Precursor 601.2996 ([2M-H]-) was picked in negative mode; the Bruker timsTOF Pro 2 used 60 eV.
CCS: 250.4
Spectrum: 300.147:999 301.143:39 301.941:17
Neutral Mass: 301.1539
Formula: C15H19N5O2
Fragments: 300.147 C15H18N5O2-
